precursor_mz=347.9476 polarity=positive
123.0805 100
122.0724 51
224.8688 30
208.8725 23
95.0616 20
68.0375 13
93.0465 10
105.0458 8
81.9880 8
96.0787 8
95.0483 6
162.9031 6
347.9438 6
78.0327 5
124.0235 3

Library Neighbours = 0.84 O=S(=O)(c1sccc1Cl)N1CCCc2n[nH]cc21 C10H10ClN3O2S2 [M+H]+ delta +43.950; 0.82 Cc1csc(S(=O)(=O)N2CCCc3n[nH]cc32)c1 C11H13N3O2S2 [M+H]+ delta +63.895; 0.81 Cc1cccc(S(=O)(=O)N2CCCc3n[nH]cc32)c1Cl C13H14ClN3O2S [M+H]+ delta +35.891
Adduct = [M+H]+
Neutral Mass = 346.9398
Formula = C10H10BrN3O2S2
Rdbe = 7
Groups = sulfonamide, thiophene, pyrazole, aryl bromide
Smiles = O=S(=O)(c1sccc1Br)N1CCCc2n[nH]cc21
Name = 4-[(3-bromothiophen-2-yl)sulfonyl]-2H,4H,5H,6H,7H-pyrazolo[4,3-b]pyridine
Instrument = Bruker timsTOF Pro 2
Collision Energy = 40 eV
Ccs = 164.1
